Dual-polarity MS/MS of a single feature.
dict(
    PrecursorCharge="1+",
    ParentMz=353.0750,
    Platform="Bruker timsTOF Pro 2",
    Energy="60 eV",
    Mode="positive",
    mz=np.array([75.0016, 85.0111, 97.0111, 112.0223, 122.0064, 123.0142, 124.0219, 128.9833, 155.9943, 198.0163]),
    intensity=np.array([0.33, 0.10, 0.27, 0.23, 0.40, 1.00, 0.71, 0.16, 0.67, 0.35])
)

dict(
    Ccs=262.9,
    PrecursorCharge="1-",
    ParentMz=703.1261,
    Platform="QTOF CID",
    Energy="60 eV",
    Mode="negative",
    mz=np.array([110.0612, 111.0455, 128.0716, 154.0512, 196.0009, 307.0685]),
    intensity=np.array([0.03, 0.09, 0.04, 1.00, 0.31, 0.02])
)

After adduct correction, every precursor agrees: 352.0677 from 353.0750 as [M+H]+, 352.0667 from 703.1261 as [2M-H]-.
Formula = C14H16N4O3S2
Fragments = from the [2M-H]- precursor, 196.0009 C7H6N3S2-; 154.0512 C7H8NO3-; 128.0716 C6H10NO2-; 111.0455 C6H7O2-
Smiles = Cc1ccsc1-c1nsc(NC(=O)NC2CCC(C(=O)O)C2)n1
